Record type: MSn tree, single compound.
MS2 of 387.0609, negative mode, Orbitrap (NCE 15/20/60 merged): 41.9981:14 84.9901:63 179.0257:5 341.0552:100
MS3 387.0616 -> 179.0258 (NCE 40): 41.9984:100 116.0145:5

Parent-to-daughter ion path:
C16H11F4N2O5- -(C8H7F3O3)-> C8H4FN2O2-
Identify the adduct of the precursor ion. [M+HCOO]-. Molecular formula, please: C15H10F4N2O3. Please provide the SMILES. NC(=O)c1cc(NC(=O)c2ccccc2OC(F)(F)F)ccc1F.
